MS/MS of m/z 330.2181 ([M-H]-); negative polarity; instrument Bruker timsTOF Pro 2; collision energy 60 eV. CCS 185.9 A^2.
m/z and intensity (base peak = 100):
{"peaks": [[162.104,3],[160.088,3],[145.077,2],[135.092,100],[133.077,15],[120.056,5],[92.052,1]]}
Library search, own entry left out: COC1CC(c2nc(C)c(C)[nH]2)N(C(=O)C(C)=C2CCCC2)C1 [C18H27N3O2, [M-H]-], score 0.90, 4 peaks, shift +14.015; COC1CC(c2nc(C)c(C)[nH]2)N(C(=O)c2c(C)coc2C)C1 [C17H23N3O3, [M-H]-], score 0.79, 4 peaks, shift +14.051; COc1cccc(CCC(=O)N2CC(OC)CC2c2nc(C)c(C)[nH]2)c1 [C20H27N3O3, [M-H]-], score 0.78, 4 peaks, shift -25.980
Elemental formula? C19H29N3O2
MS2 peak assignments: 135.092 C8H11N2-, 133.077 C8H9N2-, 120.056 C6H6N3-
Write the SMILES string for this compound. COC1CC(c2nc(C)c(C)[nH]2)N(C(=O)C=C2CCC(C)CC2)C1
